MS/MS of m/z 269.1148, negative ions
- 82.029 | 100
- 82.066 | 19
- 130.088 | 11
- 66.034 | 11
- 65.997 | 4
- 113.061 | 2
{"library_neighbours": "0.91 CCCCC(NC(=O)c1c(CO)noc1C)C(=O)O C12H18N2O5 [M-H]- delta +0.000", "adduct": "[M-H]-", "candidate_formulas": "C12H18N2O5 (+1.9 ppm), C9H19FN2O6 (-2.4 ppm), C12H19ClN4O (-9.9 ppm); 22 CHNOPSFCl formulas within 10 ppm", "formula": "C12H18N2O5", "fragments": "130.088 C6H12NO2-, 82.066 C5H8N-, 82.029 C4H4NO-, 66.034 C4H4N-, 65.997 C3NO-", "smiles": "OC(=O)C(CC(C)C)NC(=O)c1c(CO)noc1C", "instrument": "Bruker timsTOF Pro 2", "collision_energy": "60 eV", "ccs": "162.0"}
